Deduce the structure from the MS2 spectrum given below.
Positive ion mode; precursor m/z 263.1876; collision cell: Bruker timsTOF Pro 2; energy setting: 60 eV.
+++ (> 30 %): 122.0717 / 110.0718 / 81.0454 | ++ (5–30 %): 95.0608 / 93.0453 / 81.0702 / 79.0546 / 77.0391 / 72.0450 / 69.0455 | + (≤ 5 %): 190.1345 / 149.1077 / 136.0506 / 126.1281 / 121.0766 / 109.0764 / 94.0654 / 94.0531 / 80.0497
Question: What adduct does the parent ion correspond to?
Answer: [M+H]+
Question: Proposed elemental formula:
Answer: C14H22N4O
Question: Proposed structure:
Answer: Cc1nccc(NCC2(C(=O)N(C)C)CCCC2)n1
